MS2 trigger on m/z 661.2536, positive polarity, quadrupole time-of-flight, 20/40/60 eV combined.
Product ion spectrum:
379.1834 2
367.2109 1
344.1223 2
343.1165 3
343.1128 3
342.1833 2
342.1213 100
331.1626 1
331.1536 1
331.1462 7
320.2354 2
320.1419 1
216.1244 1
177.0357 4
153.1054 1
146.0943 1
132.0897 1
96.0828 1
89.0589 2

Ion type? [2M+Na]+
Monoisotopic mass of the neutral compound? 319.1321
Anyone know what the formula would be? C19H17N3O2
What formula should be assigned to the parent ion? C38H34N6NaO4+
Write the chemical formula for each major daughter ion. 342.1213 C19H17N3NaO2+
Calc. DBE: 13
Does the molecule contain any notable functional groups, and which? amide, benzene ring, pyrrolidine
Translate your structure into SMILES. O=C(c1n[nH]c(=O)c2ccccc12)N1CCC(c2ccccc2)C1
